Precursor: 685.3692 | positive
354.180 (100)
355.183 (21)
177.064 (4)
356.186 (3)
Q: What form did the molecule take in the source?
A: [2M+Na]+
Q: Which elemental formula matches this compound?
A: C18H25N3O3
Q: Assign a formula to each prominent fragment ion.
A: 354.180 C18H25N3NaO3+, 177.064 C7H10N2NaO2+
Q: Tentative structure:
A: CC1CN(C(=O)NCC(=O)N2CCCC2)CC(c2ccccc2)O1
Q: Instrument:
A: Bruker timsTOF Pro 2
Q: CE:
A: 40 eV
Q: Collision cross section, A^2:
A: 264.2
